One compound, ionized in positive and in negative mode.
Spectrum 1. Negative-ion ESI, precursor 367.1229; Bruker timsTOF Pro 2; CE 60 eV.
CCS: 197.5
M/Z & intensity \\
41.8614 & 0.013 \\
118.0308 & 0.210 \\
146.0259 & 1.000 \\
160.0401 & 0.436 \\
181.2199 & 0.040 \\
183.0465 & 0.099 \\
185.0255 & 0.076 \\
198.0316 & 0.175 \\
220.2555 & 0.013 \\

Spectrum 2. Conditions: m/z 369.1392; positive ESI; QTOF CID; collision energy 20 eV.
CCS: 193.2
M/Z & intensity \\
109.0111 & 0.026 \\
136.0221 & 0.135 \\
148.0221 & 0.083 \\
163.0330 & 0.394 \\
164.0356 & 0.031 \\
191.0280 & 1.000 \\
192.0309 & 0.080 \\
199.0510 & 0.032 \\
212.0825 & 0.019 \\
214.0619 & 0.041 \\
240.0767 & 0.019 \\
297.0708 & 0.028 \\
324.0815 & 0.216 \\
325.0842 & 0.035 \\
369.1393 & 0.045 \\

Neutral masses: 368.1302 from 367.1229 as [M-H]-; 368.1319 from 369.1392 as [M+H]+.
Formula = C19H20N4O2S
Fragments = from the [M-H]- precursor, 198.0316 C10H4N3O2-
Name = 5-{[2-(dimethylamino)-2-(thiophen-2-yl)ethyl]amino}-2-(4-methoxyphenyl)-1,3-oxazole-4-carbonitrile
Smiles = COc1ccc(-c2nc(C#N)c(NCC(c3cccs3)N(C)C)o2)cc1
